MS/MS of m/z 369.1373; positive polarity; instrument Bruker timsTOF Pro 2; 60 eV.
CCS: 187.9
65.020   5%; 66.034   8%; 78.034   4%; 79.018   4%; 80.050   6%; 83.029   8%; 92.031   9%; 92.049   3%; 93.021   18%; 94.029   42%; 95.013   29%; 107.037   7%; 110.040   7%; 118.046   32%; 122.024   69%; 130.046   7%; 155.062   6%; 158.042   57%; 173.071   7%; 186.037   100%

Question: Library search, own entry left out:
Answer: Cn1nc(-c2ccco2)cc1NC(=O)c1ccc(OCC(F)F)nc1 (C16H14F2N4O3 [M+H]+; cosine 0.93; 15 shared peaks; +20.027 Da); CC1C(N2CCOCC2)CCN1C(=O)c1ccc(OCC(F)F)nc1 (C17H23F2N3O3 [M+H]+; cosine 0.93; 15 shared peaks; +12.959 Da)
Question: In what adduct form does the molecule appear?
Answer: [M+H]+
Question: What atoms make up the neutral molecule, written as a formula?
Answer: C16H18F2N4O4
Question: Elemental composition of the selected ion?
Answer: C16H19F2N4O4+
Question: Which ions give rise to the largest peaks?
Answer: 186.037 C8H6F2NO2+, 158.042 C7H6F2NO+, 122.024 C6H4NO2+
Question: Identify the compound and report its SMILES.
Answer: Cc1noc(C2(NC(=O)c3ccc(OCC(F)F)nc3)CCOCC2)n1
